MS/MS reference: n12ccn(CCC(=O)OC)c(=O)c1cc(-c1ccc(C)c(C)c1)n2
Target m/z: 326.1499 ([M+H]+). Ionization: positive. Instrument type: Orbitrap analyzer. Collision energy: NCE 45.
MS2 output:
[55.0176, 25%] [C3H3O+]
[87.0437, 28%] [C4H7O2+]
[109.0393, 9%]
[213.1024, 14%]
[225.1018, 6%]
[240.1134, 100%] [C14H14N3O+]
[252.1134, 13%] [C15H14N3O+]
[326.1506, 18%] [C18H20N3O3+]
